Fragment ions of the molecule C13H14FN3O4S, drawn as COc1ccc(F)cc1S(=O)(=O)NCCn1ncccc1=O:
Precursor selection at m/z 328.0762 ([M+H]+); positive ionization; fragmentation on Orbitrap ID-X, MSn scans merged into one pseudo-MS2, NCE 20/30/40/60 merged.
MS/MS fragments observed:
| m/z | rel. int. |
|---|---|
| 328.0758 | 61 |
| 202.0279 | 60 |
| 123.0551 | 999 |
| 122.0711 | 94 |
| 97.0396 | 200 |
| 95.0603 | 41 |
| 82.0286 | 26 |
| 68.0494 | 34 |
| 55.0178 | 72 |
| 54.0338 | 29 |
| 52.0181 | 30 |
| 42.0338 | 99 |
